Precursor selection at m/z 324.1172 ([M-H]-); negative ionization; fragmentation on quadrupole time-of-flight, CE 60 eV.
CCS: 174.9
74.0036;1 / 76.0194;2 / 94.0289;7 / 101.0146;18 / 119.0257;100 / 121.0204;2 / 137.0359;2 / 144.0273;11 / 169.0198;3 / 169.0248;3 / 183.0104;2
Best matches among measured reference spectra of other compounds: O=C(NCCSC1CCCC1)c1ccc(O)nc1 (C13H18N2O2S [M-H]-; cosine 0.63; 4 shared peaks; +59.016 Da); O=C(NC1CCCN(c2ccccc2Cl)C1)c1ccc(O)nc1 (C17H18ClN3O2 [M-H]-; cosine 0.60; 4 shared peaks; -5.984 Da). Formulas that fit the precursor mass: C15H17F2N3O3 (+2.1 ppm), C15H17F6N (-6.3 ppm), C21H15N3O (+9.1 ppm); 45 CHNOPSFCl formulas within 10 ppm. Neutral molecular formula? C15H17F2N3O3. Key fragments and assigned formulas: 144.0273 C6H4F2NO-, 101.0146 C6HN2-, 94.0289 C5H4NO-. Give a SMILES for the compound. O=C1CC2(NC(=O)c3ccc(OC(F)F)nc3)CCCCC2N1. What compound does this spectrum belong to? rac-N-[(3aR,7aS)-2-oxo-octahydro-1H-indol-3a-yl]-6-(difluoromethoxy)pyridine-3-carboxamide.
